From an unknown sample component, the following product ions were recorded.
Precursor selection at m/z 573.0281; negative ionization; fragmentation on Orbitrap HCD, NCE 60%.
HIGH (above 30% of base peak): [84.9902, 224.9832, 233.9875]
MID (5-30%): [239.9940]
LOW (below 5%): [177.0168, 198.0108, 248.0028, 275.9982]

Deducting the [M-H]- adduct from the precursor gives 573.0281 + 1.0073 = 574.0354 Da.
Got 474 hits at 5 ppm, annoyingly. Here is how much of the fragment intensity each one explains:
C24H9F3N10OS2 -0.1 ppm, 100%
C16H11F5N6O12 -0.2 ppm, 100%
C24H19Cl2F3N2O5S +1.7 ppm, 100%
Tied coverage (C24H19Cl2F3N2O5S / C16H11F5N6O12). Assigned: C24H19Cl2F3N2O5S | +1.7 ppm | RDBE 14
Sub-formulas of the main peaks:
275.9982 C14H8Cl2NO-, loss of C10H10F3NO4S
198.0108 C12H5ClN-, loss of C12H13ClF3NO5S
84.9902 CF3O-, loss of C23H18Cl2N2O4S
Fragmentation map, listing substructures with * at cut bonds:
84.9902 *OC(F)(F)F
Pretty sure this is Anticancer agent 7, C24H19Cl2F3N2O5S, SMILES O=S(=O)(NC1COCC(n2c3ccc(Cl)cc3c3cc(Cl)ccc32)C1O)c1ccc(OC(F)(F)F)cc1.
